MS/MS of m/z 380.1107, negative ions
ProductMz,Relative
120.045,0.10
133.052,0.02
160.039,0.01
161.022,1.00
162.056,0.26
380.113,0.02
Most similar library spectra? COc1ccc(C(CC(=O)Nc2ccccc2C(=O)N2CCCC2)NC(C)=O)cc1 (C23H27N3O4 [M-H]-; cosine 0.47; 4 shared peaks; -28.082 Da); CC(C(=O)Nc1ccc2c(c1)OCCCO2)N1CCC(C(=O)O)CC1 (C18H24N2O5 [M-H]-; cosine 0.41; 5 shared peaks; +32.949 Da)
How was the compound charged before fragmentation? [M-H]-
Determine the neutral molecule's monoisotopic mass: 381.1188
What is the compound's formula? C19H18F3NO4
Write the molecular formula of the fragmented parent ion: C19H17F3NO4-
Peak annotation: 162.056 C9H8NO2-, 161.022 C7H4F3O-, 120.045 C7H6NO-
Functional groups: lactam, alcohol, benzene ring, trifluoromethyl
Inferred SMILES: O=C1CCc2ccc(OCC(O)COc3ccccc3C(F)(F)F)cc2N1
Name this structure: 7-{2-hydroxy-3-[2-(trifluoromethyl)phenoxy]propoxy}-1,2,3,4-tetrahydroquinolin-2-one
Instrument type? Bruker timsTOF Pro 2
Which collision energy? stepped 20/40/60 eV
CCS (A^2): 181.5
